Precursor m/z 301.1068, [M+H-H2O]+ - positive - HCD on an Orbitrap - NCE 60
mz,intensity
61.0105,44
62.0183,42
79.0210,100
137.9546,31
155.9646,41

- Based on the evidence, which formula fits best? C17H18O6
- Double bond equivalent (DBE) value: 9
